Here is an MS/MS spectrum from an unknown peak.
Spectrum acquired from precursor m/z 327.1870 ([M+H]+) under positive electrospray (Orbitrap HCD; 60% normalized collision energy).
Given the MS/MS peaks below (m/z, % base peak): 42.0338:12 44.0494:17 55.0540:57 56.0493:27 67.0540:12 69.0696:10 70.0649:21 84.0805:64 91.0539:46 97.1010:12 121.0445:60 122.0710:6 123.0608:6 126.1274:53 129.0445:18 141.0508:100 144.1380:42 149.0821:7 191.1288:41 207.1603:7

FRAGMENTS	141.0508 C8H7F2+; 121.0445 C8H6F+; 84.0805 C5H10N+
DIAGNOSTIC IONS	91.0539 = benzyl/tropylium, 84.0805 = tetrahydropyridinium (piperidine type)
FORMULA	C17H24F2N2O2
GROUPS	alcohol; urea; benzene ring; piperidine; aryl fluoride
SMILES	C1CC(CC)(CO)CCN1C(=O)NC(C)c1ccc(F)cc1F
